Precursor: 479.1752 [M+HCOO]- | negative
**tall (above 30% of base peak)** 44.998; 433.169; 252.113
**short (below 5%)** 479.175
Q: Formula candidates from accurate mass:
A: C16H30N6O4S2 (0.0 ppm), C16H22N10O5 (-1.1 ppm), C24H26N4O2S (-1.5 ppm), C16H24F6N4O3 (+4.0 ppm); 94 CHNOPSFCl formulas within 5 ppm
Q: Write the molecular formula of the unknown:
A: C24H26N4O2S
Q: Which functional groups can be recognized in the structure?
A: amide, benzene ring, thiophene, pyrazole
Q: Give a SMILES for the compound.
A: CC(C)c1ccc(-c2cc3c(=O)n(CCC(=O)NCCc4cccs4)ccn3n2)cc1
Q: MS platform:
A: Orbitrap ID-X
Q: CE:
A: NCE 15
